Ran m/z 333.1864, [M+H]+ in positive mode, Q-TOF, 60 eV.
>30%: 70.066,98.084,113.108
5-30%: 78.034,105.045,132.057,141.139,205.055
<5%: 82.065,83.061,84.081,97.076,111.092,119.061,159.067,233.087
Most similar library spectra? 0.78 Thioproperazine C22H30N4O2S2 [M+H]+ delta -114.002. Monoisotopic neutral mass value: 332.1783. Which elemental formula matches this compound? C16H24N6S. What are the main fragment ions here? 113.108 C6H13N2+, 98.084 C5H10N2+, 70.066 C4H8N+. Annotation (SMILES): CN1CCN(CCCSc2nnc(-c3ccccn3)n2C)CC1. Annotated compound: 1-methyl-4-(3-{[4-methyl-5-(pyridin-2-yl)-4H-1,2,4-triazol-3-yl]sulfanyl}propyl)piperazine.
